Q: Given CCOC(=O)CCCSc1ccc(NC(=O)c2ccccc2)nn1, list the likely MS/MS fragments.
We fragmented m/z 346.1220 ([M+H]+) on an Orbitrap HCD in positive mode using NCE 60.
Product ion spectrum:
43.0177 = 17 = C2H3O+
45.0333 = 17 = C2H5O+
69.0331 = 16 = C4H5O+
87.0437 = 100 = C4H7O2+
95.0488 = 10 = C6H7O+
105.0331 = 49 = C7H5O+
129.0113 = 3
232.0540 = 5 = C11H10N3OS+
